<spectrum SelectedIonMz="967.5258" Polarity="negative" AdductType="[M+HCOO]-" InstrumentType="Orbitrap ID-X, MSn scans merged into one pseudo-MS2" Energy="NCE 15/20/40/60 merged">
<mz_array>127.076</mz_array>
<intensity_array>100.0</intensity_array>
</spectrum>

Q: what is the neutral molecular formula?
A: C49H78O16
Q: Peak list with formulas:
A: 127.076 C7H11O2-
Q: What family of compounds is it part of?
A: Steroids and steroid derivatives
Q: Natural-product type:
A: Terpenoids / Steroids
Q: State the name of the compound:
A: Qingyangshengenin B
Q: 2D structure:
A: COC1CC(OC2C(C)OC(OC3C(C)OC(OC4CCC5(C)C(=CCC6(O)C5CC(OC(=O)C=C(C)C(C)C)C5(C)C(O)(C(C)=O)CCC65O)C4)CC3OC)CC2OC)OC(C)C1O
